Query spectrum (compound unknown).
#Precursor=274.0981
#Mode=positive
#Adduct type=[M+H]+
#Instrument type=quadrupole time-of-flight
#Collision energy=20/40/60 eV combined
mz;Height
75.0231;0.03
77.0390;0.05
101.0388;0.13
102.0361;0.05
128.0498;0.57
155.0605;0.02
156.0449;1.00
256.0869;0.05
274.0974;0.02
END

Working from [M+H]+: M = 274.0981 - 1.0073 = 273.0908 Da.
formula_candidates=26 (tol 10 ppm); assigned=C17H11N3O; error=+2.2 ppm; rdbe=14
How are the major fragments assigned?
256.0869 C17H10N3+, loss of water (H2O)
156.0449 C10H6NO+, loss of C7H6N2
128.0498 C9H6N+, loss of C8H6N2O
102.0361 C7H4N+, loss of C10H8N2O
77.0390 C6H5+, loss of C11H7N3O; phenyl
Observed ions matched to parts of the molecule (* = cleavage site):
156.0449 *C(=O)c1cccc2cccnc12
128.0498 *c1cccc2cccnc12
102.0361 *c1cccc(C#N)c1
77.0390 *c1cccc(*)c1
Our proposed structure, N#Cc1cccc(NC(=O)c2cccc3cccnc23)c1, matches the formula C17H11N3O.
